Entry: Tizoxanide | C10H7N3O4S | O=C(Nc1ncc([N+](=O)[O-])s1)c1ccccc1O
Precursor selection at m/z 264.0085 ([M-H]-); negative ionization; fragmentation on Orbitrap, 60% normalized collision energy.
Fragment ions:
high (above 30% of base peak): [45.9930 [NO2-], 57.9752, 96.9860 [C3HN2S-], 113.9887 [C3H2N2OS-]]
mid (5-30%): [80.0010, 84.9860 [C2HN2S-], 133.0289, 146.0240, 189.9960]
low (below 5%): [41.0140, 41.9980 [CNO-], 61.9700, 69.9751, 95.9781 [C3N2S-], 137.0059, 143.9865 [C3H2N3O2S-], 158.0238]
